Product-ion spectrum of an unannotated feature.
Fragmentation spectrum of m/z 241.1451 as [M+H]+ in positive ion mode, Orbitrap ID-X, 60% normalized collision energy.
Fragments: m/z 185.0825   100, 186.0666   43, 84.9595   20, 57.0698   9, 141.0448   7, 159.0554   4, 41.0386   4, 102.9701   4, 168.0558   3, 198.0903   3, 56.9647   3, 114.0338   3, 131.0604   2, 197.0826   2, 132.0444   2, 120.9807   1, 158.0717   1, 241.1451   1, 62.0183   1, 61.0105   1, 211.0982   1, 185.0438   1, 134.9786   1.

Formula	C14H16N4
Smiles	CC(C)Cn1cnc2c(N)nc3ccccc3c21
Name	Imiquimod
